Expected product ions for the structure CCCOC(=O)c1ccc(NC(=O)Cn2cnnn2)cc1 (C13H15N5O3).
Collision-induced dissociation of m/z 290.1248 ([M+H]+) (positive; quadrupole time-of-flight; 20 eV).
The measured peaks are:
high [>30%]: [163.0509 / 174.0665 / 192.0776]
mid [5-30%]: [106.0657 / 120.0431 / 132.0461 / 134.0604 / 145.0387 / 150.0507 / 150.0570 / 192.1039 / 202.0613 / 205.0983 / 220.0720 / 230.0698 / 234.1222]
